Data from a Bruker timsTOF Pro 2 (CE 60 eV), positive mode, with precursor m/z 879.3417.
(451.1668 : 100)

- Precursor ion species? [2M+Na]+
- Neutral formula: C23H28N2O4S
